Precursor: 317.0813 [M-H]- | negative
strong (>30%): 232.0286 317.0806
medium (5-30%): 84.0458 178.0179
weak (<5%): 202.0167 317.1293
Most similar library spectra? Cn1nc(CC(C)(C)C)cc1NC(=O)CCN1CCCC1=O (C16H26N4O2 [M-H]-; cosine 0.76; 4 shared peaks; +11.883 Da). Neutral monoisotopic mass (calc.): 318.0884. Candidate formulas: C15H15ClN4O2 (+0.7 ppm), C21H15FS (+2.3 ppm), C12H21ClF2O3S (+5.6 ppm), C15H20ClFO2S (+9.2 ppm); 76 CHNOPSFCl formulas within 10 ppm. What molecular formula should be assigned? C15H15ClN4O2. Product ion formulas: 232.0286 C11H7ClN3O-; 178.0179 C8H5ClN3-; 84.0458 C4H6NO-. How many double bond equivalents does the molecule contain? 10. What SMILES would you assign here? O=C(CCN1CCCC1=O)Nc1ccc2cc(Cl)cnc2n1. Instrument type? Bruker timsTOF Pro 2. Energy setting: 20/40/60 eV combined. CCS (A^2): 175.3.
